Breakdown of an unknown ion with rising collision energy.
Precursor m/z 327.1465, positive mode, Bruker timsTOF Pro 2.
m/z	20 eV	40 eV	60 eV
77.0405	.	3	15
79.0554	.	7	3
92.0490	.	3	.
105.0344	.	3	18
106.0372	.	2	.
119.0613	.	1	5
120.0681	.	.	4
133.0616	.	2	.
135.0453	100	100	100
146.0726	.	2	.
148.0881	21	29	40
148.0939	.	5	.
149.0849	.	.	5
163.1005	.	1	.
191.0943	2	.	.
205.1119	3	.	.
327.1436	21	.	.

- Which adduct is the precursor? [M+H]+
- What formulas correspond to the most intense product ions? 148.0881 C8H10N3+; 135.0453 C8H7O2+; 105.0344 C7H5O+; 77.0405 C6H5+
- Molecular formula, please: C17H18N4O3
- What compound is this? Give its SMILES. O=C(CN1CCc2cncnc2C1)NCc1ccc2c(c1)OCO2
